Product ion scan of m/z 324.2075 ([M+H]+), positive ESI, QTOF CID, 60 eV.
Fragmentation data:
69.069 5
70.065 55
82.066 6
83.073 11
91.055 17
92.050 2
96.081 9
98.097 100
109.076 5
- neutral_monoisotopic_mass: 323.1998
- What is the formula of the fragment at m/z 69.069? C5H9+
- What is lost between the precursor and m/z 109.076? C14H17NO
- Which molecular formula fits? C20H25N3O
- Groups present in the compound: amide, tertiary amine, aniline nitrogen, benzene ring, piperidine
- Structure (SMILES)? CN1CCC(Nc2ccccc2NC(=O)Cc2ccccc2)CC1
